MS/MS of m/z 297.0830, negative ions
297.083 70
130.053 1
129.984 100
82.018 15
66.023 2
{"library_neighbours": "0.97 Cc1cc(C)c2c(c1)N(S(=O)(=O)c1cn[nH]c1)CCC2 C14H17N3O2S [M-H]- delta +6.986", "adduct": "[M-H]-", "neutral_mass": "298.0900", "formula": "C12H15FN4O2S", "fragments": "129.984 C3H2N2O2S-", "smiles": "CCCNc1cccc(F)c1NS(=O)(=O)c1c[nH]cn1", "instrument": "Bruker timsTOF Pro 2", "collision_energy": "20 eV", "ccs": "161.4"}
